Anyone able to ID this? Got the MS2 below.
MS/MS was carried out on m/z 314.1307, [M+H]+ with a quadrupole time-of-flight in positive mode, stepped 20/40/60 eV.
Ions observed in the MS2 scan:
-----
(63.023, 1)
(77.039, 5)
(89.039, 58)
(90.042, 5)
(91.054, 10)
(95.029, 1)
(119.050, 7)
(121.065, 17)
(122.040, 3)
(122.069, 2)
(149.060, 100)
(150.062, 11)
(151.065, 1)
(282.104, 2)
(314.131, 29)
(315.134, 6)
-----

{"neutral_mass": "313.1227", "precursor_ion": "C17H17FN3O2+", "formula": "C17H16FN3O2", "rdbe": "11", "groups": "amide, methoxy, benzene ring, imidazole, aryl fluoride", "smiles": "COCc1cccc(C(=O)NCc2nc3cc(F)ccc3[nH]2)c1"}
